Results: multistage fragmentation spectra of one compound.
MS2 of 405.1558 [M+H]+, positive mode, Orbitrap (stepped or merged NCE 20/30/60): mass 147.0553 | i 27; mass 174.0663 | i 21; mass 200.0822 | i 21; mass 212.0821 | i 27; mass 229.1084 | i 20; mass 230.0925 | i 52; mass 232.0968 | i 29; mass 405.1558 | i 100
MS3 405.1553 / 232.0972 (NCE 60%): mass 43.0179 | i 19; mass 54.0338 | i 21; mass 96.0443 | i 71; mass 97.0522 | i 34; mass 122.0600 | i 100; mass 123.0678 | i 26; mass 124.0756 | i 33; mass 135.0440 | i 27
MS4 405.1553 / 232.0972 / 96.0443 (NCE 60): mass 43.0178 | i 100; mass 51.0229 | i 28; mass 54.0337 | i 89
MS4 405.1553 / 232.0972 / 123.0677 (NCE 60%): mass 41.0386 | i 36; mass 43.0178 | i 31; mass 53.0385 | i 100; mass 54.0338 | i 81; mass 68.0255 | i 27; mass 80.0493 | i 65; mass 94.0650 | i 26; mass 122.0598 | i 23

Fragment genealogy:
C22H21N4O4+, minus C9H7N3O gives C13H14NO3+, minus C8H8O2 gives C5H6NO+
C22H21N4O4+, minus C9H7N3O gives C13H14NO3+, minus C6H5O2 gives C7H9NO+
{"formula": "C22H20N4O4", "smiles": "O1CC(CC(=O)N2CC(n3nc(-c4ccncc4)ccc3=O)C2)Oc2ccccc21"}
